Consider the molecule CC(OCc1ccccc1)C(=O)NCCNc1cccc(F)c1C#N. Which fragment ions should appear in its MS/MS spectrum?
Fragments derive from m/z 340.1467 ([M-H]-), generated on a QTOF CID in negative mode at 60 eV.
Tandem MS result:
88.0192 5 C6H2N-
115.0305 48 C7H3N2-
120.0248 5 C7H3FN-
135.0365 100 C7H4FN2-
